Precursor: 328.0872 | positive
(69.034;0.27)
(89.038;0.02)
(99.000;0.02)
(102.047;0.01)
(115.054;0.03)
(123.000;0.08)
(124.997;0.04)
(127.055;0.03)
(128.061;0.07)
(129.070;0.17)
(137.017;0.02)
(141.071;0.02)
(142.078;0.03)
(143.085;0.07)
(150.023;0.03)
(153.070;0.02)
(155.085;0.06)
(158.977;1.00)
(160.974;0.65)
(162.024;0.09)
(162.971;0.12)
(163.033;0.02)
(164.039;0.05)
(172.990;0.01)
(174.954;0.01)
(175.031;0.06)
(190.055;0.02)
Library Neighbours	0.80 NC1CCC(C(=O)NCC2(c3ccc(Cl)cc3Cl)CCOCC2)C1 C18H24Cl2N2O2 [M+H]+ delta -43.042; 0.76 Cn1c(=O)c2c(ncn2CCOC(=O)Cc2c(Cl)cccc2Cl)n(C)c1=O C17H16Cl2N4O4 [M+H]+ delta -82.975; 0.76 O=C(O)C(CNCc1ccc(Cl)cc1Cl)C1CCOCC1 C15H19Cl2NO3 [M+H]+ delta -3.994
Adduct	[M+H]+
Formula	C16H19Cl2NO2
Rdbe	7
Smiles	O=C(NCC1(c2ccc(Cl)cc2Cl)CCOCC1)C1CC1
Instrument	Bruker timsTOF Pro 2
Collision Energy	60 eV
Ccs	169.7
